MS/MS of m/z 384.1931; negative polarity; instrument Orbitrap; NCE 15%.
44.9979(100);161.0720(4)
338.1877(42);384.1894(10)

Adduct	[M+HCOO]-
Formula	C20H25N3O2
Fragments	338.1877 C20H24N3O2-, 161.0720 C9H9N2O-
Smiles	O=C(Nc1ccc2c(c1)C(=O)NCC2)NC1CC2CC1C1CCCC21
